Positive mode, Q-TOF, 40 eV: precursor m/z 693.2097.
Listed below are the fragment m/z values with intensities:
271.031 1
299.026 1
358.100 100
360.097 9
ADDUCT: [2M+Na]+
NEUTRAL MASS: 335.1104
FORMULA: C16H18FN3O2S
SMILES: CC(C)NC(=O)CNC(=O)c1csc(Cc2ccccc2F)n1
